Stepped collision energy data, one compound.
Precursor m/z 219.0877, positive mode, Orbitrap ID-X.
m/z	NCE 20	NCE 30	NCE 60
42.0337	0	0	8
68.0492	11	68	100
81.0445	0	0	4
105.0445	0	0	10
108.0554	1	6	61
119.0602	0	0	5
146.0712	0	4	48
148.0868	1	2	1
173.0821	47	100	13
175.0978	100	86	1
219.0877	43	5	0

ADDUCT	[M+H]+
FRAGMENTS	175.0978 C9H11N4+; 173.0821 C9H9N4+; 105.0445 C6H5N2+
FORMULA	C10H10N4O2
SMILES	c1(C(=O)O)nc(-c2ccn(C)n2)ncc1C
